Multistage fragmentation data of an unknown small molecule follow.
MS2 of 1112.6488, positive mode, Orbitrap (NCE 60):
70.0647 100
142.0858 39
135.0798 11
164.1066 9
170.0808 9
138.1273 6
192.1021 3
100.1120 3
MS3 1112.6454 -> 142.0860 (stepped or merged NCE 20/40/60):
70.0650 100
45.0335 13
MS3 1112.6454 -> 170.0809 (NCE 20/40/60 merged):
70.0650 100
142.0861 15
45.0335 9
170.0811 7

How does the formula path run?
C57H90N7O15+ -(C50H78N6O13)-> C7H12NO2+
C57H90N7O15+ -(C49H78N6O12)-> C8H12NO3+
- Name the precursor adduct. [M+H]+
- Predicted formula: C57H89N7O15
- Can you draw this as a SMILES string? CCC(C)C1NC(=O)C(NC(=O)C(CC(C)C)N(C)C(=O)C2CCCN2C(=O)C(C)O)C(C)OC(=O)C(Cc2ccc(OC)cc2)N(C)C(=O)C2CCCN2C(=O)C(CC(C)C)NC(=O)C(C)C(=O)C(C(C)C)OC(=O)CC1O
- What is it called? Didemnin B
